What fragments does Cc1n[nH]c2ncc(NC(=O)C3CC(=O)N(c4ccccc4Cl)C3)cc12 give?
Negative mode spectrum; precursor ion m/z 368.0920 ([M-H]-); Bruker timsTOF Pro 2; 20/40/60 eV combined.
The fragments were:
106.044, 0.040
158.061, 0.046 <C10H8NO->
159.032, 0.055 <C7H3N4O->
173.073, 0.045
183.048, 0.050
186.054, 0.031
201.077, 0.430 <C10H9N4O->
229.073, 1.000 <C11H9N4O2->
368.089, 0.038 <C18H15ClN5O2->
CCS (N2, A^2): 202.1
